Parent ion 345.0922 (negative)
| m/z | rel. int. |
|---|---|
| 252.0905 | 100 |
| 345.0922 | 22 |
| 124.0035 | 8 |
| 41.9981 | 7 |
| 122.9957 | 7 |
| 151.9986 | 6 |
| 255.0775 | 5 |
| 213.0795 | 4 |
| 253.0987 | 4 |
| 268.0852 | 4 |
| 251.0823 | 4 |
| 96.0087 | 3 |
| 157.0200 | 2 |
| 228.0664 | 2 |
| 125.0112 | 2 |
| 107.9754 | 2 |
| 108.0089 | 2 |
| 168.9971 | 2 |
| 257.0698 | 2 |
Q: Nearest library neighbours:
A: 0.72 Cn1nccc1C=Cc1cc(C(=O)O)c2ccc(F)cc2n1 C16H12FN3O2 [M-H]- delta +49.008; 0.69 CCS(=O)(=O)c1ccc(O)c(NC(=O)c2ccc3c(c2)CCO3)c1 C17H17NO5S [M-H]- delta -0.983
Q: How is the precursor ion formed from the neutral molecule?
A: [M-H]-
Q: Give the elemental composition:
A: C17H18N2O4S
Q: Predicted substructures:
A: amide; sulfone; benzene ring; pyridine
Q: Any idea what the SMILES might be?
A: CCS(=O)(=O)c1c[nH]c(=O)c(C(=O)N2CCCc3ccccc32)c1
Q: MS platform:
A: Orbitrap ID-X
Q: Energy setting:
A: NCE 45
